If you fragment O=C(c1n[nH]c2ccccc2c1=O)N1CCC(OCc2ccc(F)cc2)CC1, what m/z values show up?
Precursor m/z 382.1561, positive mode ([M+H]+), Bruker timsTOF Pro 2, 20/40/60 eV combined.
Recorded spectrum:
100.0765	7	C5H10NO+
109.0457	100	C7H6F+
145.0405	30
173.0354	20
254.0931	10
256.1083	8	C14H14N3O2+
272.1033	10	C14H14N3O3+
382.1568	63	C21H21FN3O3+
CCS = 185.7
